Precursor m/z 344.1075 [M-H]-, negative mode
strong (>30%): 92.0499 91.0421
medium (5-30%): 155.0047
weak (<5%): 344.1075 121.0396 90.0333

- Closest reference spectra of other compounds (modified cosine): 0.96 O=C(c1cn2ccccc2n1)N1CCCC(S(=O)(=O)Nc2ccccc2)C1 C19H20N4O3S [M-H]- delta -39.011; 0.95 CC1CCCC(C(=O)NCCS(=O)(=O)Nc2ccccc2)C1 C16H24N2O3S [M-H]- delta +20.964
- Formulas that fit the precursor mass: C17H19N3O3S (+0.2 ppm), C9H23N5O5S2 (+2.1 ppm), C10H25ClN5O2PS (-2.1 ppm), C10H16FN9O2S (+4.7 ppm), C9H17F6N3O4 (+7.1 ppm); 71 CHNOPSFCl formulas within 10 ppm
- From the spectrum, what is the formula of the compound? C17H19N3O3S
- What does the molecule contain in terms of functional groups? amide; aniline nitrogen; sulfonamide; benzene ring; pyridine; piperidine
- Putative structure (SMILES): O=C(c1ccccn1)N1CCCC(S(=O)(=O)Nc2ccccc2)C1
- Instrument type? Bruker timsTOF Pro 2
- CE: 40 eV
- Collision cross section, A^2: 186.1
